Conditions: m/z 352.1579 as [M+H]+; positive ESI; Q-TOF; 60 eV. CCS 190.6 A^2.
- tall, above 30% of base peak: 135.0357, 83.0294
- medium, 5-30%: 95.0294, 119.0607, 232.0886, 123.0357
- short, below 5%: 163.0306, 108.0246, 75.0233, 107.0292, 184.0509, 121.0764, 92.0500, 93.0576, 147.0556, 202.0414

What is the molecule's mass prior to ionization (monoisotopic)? 351.1495. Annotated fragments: 232.0886 C12H11FN3O+, 119.0607 C7H7N2+, 95.0294 C6H4F+. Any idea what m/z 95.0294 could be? C6H4F+. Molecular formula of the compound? C19H18FN5O. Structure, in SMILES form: CCCc1nc(C(=O)N2CCc3cnccc32)nn1-c1ccccc1F. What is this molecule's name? 1-(2-fluorophenyl)-5-propyl-3-{1H,2H,3H-pyrrolo[3,2-c]pyridine-1-carbonyl}-1H-1,2,4-triazole.
